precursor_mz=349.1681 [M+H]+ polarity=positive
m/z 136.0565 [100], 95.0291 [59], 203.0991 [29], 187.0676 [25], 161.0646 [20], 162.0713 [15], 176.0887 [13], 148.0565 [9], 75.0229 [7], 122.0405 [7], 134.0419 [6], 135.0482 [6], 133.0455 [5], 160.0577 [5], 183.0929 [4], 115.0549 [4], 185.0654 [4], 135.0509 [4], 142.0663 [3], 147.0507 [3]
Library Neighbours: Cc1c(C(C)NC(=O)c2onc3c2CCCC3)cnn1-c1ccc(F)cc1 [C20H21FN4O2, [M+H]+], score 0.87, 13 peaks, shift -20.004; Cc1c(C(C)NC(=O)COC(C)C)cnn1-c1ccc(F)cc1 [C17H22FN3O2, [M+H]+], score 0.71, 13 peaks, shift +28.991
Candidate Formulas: C11H27Cl2FN6O (+0.2 ppm), C10H27ClFN6O2P (+0.7 ppm), C17H21FN4O3 (+3.0 ppm), C12H27F2N2O5P (-5.0 ppm), C14H25FN4O3S (-6.7 ppm); 57 CHNOPSFCl formulas within 10 ppm
Formula: C17H21FN4O3
Smiles: n1(-c2ccc(F)cc2)ncc(C(C)NC(=O)CNC(=O)OCC)c1C
Instrument: Bruker timsTOF Pro 2
Collision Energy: 60 eV
Ccs: 183.7
